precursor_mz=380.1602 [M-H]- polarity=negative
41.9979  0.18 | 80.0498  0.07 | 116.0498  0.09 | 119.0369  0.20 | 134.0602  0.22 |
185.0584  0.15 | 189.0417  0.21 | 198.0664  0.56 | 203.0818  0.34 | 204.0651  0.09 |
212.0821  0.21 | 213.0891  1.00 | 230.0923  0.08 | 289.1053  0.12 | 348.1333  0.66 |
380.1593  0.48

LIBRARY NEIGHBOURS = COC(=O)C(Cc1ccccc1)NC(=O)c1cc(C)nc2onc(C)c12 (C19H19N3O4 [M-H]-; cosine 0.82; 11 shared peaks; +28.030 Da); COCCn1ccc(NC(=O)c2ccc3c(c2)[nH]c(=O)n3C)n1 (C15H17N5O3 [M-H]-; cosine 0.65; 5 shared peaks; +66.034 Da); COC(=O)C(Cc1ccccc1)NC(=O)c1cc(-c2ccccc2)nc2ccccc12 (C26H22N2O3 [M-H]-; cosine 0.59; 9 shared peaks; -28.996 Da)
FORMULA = C21H23N3O4
FRAGMENTS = 348.1333 C20H18N3O3-, 203.0818 C11H11N2O2-, 198.0664 C11H8N3O-, 189.0417 C10H7NO3-, 134.0602 C8H8NO-
SMILES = COC(=O)C(Cc1ccccc1)NC(=O)c1cc(C(C)C)nc2onc(C)c12
NAME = EiM08-20111
INSTRUMENT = Orbitrap ID-X
COLLISION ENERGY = NCE 20/30/60 merged
